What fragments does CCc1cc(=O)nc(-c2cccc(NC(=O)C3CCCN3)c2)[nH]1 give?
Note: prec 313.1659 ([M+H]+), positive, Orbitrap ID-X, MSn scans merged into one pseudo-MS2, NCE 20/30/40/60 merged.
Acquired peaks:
56.049 = 6%; 65.038 = 8%; 70.065 = 100%; 92.049 = 5%; 98.060 = 22%; 119.060 = 25%; 216.113 = 60%; 313.166 = 17%
